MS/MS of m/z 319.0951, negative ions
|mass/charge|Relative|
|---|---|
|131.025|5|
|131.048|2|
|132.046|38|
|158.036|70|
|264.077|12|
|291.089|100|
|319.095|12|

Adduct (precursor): [M-H]-
Top-ranked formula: C16H12N6O2
Top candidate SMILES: Cc1ccc2oc(C(=O)Nc3ccc(-n4cnnn4)cc3)cc2n1
Name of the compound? 5-methyl-N-[4-(1H-1,2,3,4-tetrazol-1-yl)phenyl]furo[3,2-b]pyridine-2-carboxamide
Instrument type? Bruker timsTOF Pro 2
CE: 20 eV
Collision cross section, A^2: 180.7
